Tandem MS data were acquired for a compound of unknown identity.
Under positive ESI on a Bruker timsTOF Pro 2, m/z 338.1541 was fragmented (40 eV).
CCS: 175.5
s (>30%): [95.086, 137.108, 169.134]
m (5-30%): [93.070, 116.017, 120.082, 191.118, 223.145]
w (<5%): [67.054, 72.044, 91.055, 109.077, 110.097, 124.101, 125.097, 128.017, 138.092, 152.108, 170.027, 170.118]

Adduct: [M+H]+
Formula: C16H23N3O3S
Groups: methoxy; thiazole
Smiles: O=c1scc(C)n1CCc1nc(C2(COC)CCCCC2)no1
